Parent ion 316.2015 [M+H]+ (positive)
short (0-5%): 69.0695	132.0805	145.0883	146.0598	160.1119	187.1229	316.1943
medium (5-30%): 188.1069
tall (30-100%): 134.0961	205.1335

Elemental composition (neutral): C18H25N3O2. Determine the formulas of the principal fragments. 205.1335 C12H17N2O+; 188.1069 C12H14NO+; 134.0961 C9H12N+. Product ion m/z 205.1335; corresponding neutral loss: C6H9NO. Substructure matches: lactam; urea; benzene ring. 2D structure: Cc1ccc(N2CCC(NC(=O)NC3CCCC3)C2=O)cc1C. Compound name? 1-CYCLOPENTYL-3-[1-(3,4-DIMETHYLPHENYL)-2-OXOPYRROLIDIN-3-YL]UREA. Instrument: Orbitrap ID-X. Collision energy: stepped or merged NCE 15/20/60.
